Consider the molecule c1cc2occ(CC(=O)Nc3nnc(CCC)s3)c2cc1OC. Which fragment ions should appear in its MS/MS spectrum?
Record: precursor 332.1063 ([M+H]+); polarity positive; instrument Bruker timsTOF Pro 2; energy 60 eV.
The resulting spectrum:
mz <- c(75.0013, 90.0469, 100.9806, 102.0377, 118.0419, 127.0329, 133.0651, 140.9995, 144.0599, 146.0371, 161.0604, 170.0392)
intensity <- c(0.25, 0.31, 0.22, 0.21, 0.79, 0.30, 0.28, 0.53, 0.36, 0.51, 1.00, 0.70)
ion <- c(NA, "C7H6+", NA, NA, NA, "C5H7N2S+", "C9H9O+", NA, "C5H10N3S+", NA, "C10H9O2+", "C6H8N3OS+")
CCS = 180.4
